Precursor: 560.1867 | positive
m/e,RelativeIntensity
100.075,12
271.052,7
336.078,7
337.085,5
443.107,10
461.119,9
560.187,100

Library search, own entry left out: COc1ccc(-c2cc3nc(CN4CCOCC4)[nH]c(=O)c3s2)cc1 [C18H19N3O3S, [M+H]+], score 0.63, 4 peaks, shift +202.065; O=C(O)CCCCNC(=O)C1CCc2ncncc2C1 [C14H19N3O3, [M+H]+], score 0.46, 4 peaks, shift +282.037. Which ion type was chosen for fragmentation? [M+H]+. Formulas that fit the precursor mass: C30H27ClFN5O3 (+1.4 ppm), C28H23F6N5O (-2.2 ppm), C18H38FNO13S2 (+4.6 ppm); 271 CHNOPSFCl formulas within 5 ppm. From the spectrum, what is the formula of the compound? C30H27ClFN5O3. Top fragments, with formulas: 461.119 C25H19ClFN4O2+, 337.085 C18H14ClN4O+, 100.075 C5H10NO+. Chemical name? Epertinib. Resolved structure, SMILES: CC#CC(=NOCC1COCCN1)c1ccc2ncnc(Nc3ccc(OCc4cccc(F)c4)c(Cl)c3)c2c1. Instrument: Orbitrap ID-X. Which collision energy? NCE 20.
